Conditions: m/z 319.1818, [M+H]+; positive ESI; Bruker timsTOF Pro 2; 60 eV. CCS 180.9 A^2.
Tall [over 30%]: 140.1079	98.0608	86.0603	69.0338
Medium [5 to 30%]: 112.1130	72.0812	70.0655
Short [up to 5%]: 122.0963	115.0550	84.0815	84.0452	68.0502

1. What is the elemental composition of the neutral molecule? C18H23FN2O2
2. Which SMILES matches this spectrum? C1(NC(=O)C(C(C)C)N2CCCC2=O)CC1c1ccc(F)cc1
